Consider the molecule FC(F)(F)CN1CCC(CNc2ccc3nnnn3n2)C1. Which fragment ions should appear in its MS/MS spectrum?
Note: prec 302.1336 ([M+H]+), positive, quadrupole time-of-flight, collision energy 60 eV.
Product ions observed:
77.039 | 8 = C6H5+ / 80.050 | 27 = C5H6N+ / 82.066 | 13 = C5H8N+ / 83.011 | 42 = C2H2F3+ / 92.031 | 23 = C3H4F2N+ / 92.050 | 9 = C6H6N+ / 94.041 | 8 / 94.066 | 18 = C6H8N+ / 96.082 | 10 = C6H10N+ / 98.097 | 100 = C6H12N+ / 110.022 | 40 = C3H3F3N+ / 112.037 | 17 = C3H5F3N+
CCS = 160.1
